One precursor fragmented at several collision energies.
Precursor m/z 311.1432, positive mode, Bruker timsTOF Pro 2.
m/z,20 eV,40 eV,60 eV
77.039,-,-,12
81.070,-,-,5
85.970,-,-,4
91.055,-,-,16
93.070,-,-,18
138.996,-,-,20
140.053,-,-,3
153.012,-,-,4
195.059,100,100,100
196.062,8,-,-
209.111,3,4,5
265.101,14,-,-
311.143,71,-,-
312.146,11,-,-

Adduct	[M+H]+
Fragments	265.101 C13H17N2O2S+, 195.059 C9H11N2OS+, 138.996 C5H3N2OS+, 77.039 C6H5+
Formula	C15H22N2O3S
Smiles	CCOC(=O)C(C)(C)C(=O)Nc1nc2c(s1)CCCCC2
